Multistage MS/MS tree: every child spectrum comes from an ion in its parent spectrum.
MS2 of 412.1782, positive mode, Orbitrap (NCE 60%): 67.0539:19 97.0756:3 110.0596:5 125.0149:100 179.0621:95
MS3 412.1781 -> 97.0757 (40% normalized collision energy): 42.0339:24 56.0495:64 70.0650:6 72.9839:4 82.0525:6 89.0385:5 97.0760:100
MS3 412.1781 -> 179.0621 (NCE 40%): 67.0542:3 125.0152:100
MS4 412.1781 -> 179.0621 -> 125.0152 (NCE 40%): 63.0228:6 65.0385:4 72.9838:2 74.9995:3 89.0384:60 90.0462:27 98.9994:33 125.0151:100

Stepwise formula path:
C23H27ClN3O2+ -(C18H18ClNO2)-> C5H9N2+
C23H27ClN3O2+ -(C12H15N3O2)-> C11H12Cl+ -(C4H6)-> C7H6Cl+
{"adduct": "[M+H]+", "formula": "C23H26ClN3O2", "smiles": "c1cc(Cl)ccc1C1(C(=O)NCC(c2ccco2)n2nc(C)cc2C)CCCC1"}
